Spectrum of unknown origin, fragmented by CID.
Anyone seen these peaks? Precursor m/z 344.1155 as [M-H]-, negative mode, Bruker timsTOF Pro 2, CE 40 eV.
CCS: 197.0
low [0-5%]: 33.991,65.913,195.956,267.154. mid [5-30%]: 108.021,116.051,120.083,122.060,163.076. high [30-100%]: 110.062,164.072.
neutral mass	345.1212
fragments	164.072 C9H10NO2-; 163.076 C10H11O2-; 122.060 C7H8NO-; 120.083 C8H10N-; 110.062 C6H8NO-
formula	C18H19NO6
rdbe	10
groups	carboxylic acid, amide, methoxy, benzene ring, furan
smiles	COc1ccc2c(c1)OCC(C(=O)NCc1cc(C(=O)O)c(C)o1)C2
